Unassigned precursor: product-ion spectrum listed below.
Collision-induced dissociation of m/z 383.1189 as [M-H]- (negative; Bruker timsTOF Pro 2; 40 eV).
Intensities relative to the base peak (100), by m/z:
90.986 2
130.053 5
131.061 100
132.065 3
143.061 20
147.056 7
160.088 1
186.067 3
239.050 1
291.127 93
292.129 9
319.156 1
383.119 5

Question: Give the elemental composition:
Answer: C19H20N4O3S
Question: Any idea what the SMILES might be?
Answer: O=C(NCCc1nc2ccccc2[nH]1)c1ccc(N2CCCS2(=O)=O)cc1
Question: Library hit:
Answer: N-[2-(1H-1,3-benzodiazol-2-yl)ethyl]-4-(1,1-dioxo-1lambda6,2-thiazolidin-2-yl)benzamide
